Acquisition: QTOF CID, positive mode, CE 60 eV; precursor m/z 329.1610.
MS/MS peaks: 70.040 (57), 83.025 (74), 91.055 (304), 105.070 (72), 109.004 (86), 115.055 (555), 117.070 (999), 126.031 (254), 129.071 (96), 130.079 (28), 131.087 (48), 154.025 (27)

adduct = [M+H]+
formula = C17H20N4O3
smiles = CCCC1c2ccccc2CCN1C(=O)c1[nH]c(=O)[nH]c(=O)c1N
name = 5-amino-6-(1-propyl-1,2,3,4-tetrahydroisoquinoline-2-carbonyl)-1,2,3,4-tetrahydropyrimidine-2,4-dione
